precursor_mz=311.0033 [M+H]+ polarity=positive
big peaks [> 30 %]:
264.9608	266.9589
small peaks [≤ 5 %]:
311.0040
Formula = C12H11BrN2O3
Smiles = CCOC(=O)c1nn(-c2ccc(Br)cc2)cc1O
Instrument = Bruker timsTOF Pro 2
Collision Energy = 20 eV
Ccs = 161.3
